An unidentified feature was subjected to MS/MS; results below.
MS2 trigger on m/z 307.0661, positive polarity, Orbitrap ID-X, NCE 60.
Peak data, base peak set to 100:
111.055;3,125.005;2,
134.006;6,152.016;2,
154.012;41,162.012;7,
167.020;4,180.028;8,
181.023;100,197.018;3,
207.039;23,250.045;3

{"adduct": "[M+H]+", "fragments": "250.045 C11H9FN3OS+, 207.039 C10H8FN2S+, 181.023 C8H6FN2S+, 180.028 C9H7FNS+, 154.012 C7H5FNS+, 134.006 C7H4NS+", "formula": "C13H11FN4O2S", "smiles": "O=C1CNC(=O)N1C1CN(c2nc3c(F)cccc3s2)C1"}
